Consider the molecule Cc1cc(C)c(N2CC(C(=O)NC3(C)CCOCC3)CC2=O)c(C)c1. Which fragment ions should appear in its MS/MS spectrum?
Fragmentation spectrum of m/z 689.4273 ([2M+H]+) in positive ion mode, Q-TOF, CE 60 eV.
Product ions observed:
Mass	INTENSITY	ion
247.145	100	C14H19N2O2+
148.113	49	C10H14N+
345.219	33	C20H29N2O3+
202.123	6	C13H16NO+
99.082	4	C6H11O+
230.118	2	C14H16NO2+
